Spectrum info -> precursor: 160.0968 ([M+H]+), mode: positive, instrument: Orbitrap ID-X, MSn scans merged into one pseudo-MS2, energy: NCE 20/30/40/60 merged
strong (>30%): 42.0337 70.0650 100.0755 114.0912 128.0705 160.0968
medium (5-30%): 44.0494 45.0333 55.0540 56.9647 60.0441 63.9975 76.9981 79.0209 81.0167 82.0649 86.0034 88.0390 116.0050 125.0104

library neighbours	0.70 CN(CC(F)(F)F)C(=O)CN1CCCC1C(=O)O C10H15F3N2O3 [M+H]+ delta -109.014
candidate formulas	C7H13NO3 (-0.1 ppm)
formula	C7H13NO3
neutral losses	CH4O (methanol) to 128.0705; C2H4O2 (acetic acid) to 100.0755
smiles	COC1(C)CN(CC(=O)O)C1
name	2-(3-Methoxy-3-methylazetidin-1-yl)acetic acid
